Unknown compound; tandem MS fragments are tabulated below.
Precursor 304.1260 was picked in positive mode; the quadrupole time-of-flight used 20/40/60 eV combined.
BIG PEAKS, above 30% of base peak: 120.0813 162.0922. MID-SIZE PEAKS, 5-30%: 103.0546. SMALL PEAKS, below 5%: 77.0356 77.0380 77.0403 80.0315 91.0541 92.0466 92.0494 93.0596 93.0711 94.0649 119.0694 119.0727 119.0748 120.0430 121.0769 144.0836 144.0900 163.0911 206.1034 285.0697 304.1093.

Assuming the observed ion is [M+H]+, M is 304.1260 - 1.0073 = 303.1187 Da.
33 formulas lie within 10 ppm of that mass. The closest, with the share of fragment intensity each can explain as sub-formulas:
C11H21N5OS2 -0.1 ppm, 97%
C11H13N9O2 -1.6 ppm, 96%
C13H16F3N3O2 -2.4 ppm, 99%
C12H22N3O2PS +5.6 ppm, 99%
C11H18FN5O2S +7.3 ppm, 99%
Candidate C13H16F3N3O2 preferred (-2.4 ppm, RDBE 6); candidates such as C12H22N3O2PS achieve the same coverage only with more heteroatom kinds.
Can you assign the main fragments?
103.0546 C8H7+, loss of C5H10F3N3O2
94.0649 C6H8N+, loss of C7H9F3N2O2
Which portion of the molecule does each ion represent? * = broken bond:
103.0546 *c1cccc(C(*)C)c1
94.0649 *Nc1cccc(*)c1
Assigned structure CC(=O)Nc1cccc(C(C)NC(=O)NCC(F)(F)F)c1; molecular formula C13H16F3N3O2.
